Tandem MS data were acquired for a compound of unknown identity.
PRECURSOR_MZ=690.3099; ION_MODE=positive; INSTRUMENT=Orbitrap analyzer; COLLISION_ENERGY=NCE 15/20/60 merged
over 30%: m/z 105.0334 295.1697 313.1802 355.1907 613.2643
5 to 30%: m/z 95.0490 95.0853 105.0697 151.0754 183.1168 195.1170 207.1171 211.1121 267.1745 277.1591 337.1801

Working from [M+NH4]+: M = 690.3099 - 18.0338 = 672.2761 Da.
Formula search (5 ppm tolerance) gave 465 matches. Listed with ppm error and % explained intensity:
C34H41N8O3PS +0.1 ppm, 100%
C35H41ClN8O2S -0.1 ppm, 100%
C37H38F2N4O6 +0.2 ppm, 100%
C32H44N6O6S2 -0.4 ppm, 100%
C35H44O13 -3.1 ppm, 100%
Fragment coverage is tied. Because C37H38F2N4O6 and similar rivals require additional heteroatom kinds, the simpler C35H44O13 is chosen (-3.1 ppm; RDBE 14).
My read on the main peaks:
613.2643 C33H41O11+, loss of C2H7NO2
151.0754 C9H11O2+, loss of C26H37NO11
105.0697 C8H9+, loss of C27H39NO13
105.0334 C7H5O+, loss of C28H43NO12; benzoyl
95.0853 C7H11+, loss of C28H37NO13
95.0490 C6H7O+, loss of C29H41NO12
The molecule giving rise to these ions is C(C)(=O)OC1C2(O)CC(C)C(OC(=O)c3ccccc3)C2C(OC(=O)CO)C2(OC(C)=O)CC3C(=O)C(C)(C)CC3C1(C)C2OC(C)=O (C35H44O13).
Metabolite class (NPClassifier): Terpenoids; Diterpenoids
